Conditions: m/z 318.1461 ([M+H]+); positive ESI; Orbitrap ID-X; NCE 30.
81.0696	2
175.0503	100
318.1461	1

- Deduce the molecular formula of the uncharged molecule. C16H19N3O4
- For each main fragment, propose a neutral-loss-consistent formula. 175.0503 C9H7N2O2+
- Best-matching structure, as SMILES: Cn1cc(C(=O)NC2CCC(C(=O)O)CC2)c(-c2ccco2)n1
